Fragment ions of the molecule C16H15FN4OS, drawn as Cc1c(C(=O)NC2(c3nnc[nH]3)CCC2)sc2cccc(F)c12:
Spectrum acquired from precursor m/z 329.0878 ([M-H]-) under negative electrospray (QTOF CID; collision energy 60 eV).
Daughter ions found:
Tall, above 30% of base peak: m/z 92.0261 120.0567 [C6H6N3-] 164.0101 [C9H5FS-] 165.0183 [C9H6FS-]
Medium, 5-30%: m/z 68.0264 [C2H2N3-] 105.0334 109.0527 119.0295 133.0460 135.0307 [C5H3N4O-] 145.0117 [C9H5S-]
Short, below 5%: m/z 93.0217 99.0251 101.0402 144.0052
Ion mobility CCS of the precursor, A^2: 175.8
